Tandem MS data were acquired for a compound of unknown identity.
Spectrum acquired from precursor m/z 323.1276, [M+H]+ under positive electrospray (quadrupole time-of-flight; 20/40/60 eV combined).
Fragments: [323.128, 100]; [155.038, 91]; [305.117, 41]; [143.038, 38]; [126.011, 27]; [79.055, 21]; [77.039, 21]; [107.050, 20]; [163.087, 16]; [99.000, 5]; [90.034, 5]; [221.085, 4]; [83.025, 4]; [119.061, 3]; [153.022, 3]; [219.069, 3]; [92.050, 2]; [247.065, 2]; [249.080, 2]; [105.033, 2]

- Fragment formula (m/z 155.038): C7H8ClN2+
- Which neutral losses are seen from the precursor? H2O (water) to 305.117
- Write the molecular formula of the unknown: C15H19ClN4O2
- Total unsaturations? 8
- Write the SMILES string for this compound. c1cnc(NCC2CC(c3nc(C)no3)CC2O)c(Cl)c1C
